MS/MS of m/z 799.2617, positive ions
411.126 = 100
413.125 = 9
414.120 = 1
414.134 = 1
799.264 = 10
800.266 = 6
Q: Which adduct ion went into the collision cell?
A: [2M+Na]+
Q: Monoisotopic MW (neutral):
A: 388.1358
Q: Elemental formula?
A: C22H20N4OS
Q: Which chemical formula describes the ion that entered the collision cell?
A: C44H40N8NaO2S2+
Q: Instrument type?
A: Bruker timsTOF Pro 2
Q: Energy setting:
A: 20 eV
Q: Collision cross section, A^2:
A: 280.2
